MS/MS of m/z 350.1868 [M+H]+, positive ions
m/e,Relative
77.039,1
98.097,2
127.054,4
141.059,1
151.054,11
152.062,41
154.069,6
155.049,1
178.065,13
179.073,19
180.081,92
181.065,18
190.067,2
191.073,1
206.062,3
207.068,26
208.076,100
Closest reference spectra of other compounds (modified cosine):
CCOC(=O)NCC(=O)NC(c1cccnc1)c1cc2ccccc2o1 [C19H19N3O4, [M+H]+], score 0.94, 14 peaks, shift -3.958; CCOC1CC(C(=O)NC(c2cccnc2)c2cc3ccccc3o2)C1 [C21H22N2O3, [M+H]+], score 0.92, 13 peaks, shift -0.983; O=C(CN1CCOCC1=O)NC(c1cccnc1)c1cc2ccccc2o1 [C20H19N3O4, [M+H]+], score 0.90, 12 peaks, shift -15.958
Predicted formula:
C21H23N3O2
Which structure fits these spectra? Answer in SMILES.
CCN(CC(=O)NC(c1cccnc1)c1cc2ccccc2o1)C1CC1
Name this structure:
N-[(1-benzofuran-2-yl)(pyridin-3-yl)methyl]-2-[cyclopropyl(ethyl)amino]acetamide
Which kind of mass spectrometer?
Bruker timsTOF Pro 2
Energy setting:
60 eV
Collision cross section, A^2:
193.4
